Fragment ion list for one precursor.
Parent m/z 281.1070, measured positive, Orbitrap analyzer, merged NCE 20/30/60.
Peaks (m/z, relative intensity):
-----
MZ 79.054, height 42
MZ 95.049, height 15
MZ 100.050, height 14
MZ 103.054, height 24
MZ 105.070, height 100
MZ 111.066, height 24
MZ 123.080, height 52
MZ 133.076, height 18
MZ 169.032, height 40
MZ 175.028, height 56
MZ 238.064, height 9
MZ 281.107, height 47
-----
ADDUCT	[M+H]+
NEUTRAL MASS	280.0994
PRECURSOR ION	C12H17N4O2S+
FRAGMENTS	175.028 C4H7N4O2S+, 169.032 C8H9O2S+, 111.066 C4H7N4+, 105.070 C8H9+, 103.054 C8H7+
FORMULA	C12H16N4O2S
RDBE	7
GROUPS	sulfonamide, benzene ring
SMILES	Cc1ccc(S(=O)(=O)N(C)Cc2ncn[nH]2)c(C)c1
